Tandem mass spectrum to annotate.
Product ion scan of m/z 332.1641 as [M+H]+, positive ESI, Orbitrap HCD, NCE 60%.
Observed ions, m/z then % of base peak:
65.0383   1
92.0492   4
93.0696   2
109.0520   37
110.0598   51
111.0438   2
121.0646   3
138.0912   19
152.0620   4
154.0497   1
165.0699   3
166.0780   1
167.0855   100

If [M+H]+ is correct, the neutral compound is 332.1641 - 1.0073 = 331.1568 Da.
21 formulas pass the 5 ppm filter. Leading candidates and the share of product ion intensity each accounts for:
C12H19F2N7O2 0.0 ppm, 99%
C22H21NO2 -1.2 ppm, 99%
C15H18FN7O +3.4 ppm, 99%
C19H22FNO3 -4.7 ppm, 100%
Coverage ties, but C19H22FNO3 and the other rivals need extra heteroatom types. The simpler C22H21NO2 is right (-1.2 ppm; RDBE 13).
Working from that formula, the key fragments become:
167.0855 C13H11+, loss of C9H11NO2
152.0620 C12H8+, loss of C10H14NO2
138.0912 C8H12NO+, loss of C14H10O
110.0598 C6H8NO+, loss of C16H14O
109.0520 C6H7NO+, loss of C16H15O
Annotated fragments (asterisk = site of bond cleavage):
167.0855 *Cc1ccc(-c2ccccc2)cc1
152.0620 *c1ccc(-c2ccccc2)cc1
138.0912 *Nc1ccccc1OCC
110.0598 *Nc1ccccc1O*
The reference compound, c1ccc(NC(=O)Cc2ccc(-c3ccccc3)cc2)c(OCC)c1, has the formula C22H21NO2.
